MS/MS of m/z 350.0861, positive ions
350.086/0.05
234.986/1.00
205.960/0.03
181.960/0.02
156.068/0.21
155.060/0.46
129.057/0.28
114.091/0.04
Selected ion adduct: [M+H]+
Mass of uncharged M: 349.0790
Suggest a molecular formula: C16H20BrN3O
What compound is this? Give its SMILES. CCC1CN(Cc2cnn(-c3ccc(Br)cc3)c2)CC1O
Which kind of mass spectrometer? Orbitrap ID-X
Collision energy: stepped or merged NCE 20/30/60
